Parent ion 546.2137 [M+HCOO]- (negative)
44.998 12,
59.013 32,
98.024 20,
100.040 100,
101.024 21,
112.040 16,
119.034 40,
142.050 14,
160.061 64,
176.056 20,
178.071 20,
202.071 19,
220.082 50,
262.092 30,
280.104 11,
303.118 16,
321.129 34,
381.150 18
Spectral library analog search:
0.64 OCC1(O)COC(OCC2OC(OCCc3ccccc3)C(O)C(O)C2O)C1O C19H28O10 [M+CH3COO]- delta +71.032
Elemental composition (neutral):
C18H35N3O13
Identify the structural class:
Organooxygen compounds / Carbohydrates and carbohydrate conjugates
Biosynthetic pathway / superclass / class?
Carbohydrates; Polyols
Structural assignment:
NC1C(OC2C(CO)OC(OC3C(CO)OC(O)C(N)C3O)C(N)C2O)OC(CO)C(O)C1O
Proposed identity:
D-Glucosaminide
Organism(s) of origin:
Mycosphaerella pinodes
MS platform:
Orbitrap ID-X
Collision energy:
merged NCE 20/30/60
